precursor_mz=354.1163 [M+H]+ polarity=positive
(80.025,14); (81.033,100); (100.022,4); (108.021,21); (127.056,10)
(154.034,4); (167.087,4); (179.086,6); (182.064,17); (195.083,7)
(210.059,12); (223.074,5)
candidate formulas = C20H19NO3S (+1.3 ppm), C10H23ClF2N3O4P (+2.1 ppm), C13H13F6N5 (+4.3 ppm), C17H21Cl2N3O (+8.1 ppm); 84 CHNOPSFCl formulas within 10 ppm
formula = C20H19NO3S
fragments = 210.059 C10H12NO2S+, 182.064 C9H12NOS+, 108.021 C6H4O2+, 81.033 C5H5O+, 80.025 C5H4O+
groups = amide, thioether, benzene ring, furan
smiles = O=C(c1ccc(COc2ccc3ccccc3c2)o1)N1CCSCC1
instrument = Bruker timsTOF Pro 2
collision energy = 40 eV
ccs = 199.0
